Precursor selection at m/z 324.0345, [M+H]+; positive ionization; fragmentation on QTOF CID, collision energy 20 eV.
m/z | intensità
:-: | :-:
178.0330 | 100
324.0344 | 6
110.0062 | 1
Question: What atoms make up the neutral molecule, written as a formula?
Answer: C12H12F3NO2S2
Question: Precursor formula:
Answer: C12H13F3NO2S2+
Question: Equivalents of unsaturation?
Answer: 6
Question: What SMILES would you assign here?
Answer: o1c(-c2ccsc2)nc(CSCC(O)C(F)(F)F)c1C
